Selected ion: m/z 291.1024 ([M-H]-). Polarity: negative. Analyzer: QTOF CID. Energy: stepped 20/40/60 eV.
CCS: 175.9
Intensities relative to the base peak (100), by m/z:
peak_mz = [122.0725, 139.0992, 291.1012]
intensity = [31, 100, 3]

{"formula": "C14H17ClN4O", "smiles": "Cc1nc(C(C)(C)NC(=O)Cc2ccc(Cl)cc2)n[nH]1"}
